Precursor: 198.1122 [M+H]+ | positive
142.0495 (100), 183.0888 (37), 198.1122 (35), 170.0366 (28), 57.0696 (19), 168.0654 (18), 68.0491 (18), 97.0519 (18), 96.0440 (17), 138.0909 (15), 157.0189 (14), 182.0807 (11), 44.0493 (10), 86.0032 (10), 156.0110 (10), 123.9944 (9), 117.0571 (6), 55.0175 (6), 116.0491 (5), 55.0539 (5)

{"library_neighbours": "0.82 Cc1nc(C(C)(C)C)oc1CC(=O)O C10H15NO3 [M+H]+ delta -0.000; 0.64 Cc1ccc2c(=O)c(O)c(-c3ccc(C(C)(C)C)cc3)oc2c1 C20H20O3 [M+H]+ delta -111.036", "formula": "C10H15NO3", "precursor_ion": "C10H16NO3+", "fragments": "183.0888 C9H13NO3+; 142.0495 C6H8NO3+; 57.0696 C4H9+", "instrument": "Orbitrap ID-X", "collision_energy": "45% (normalized)"}
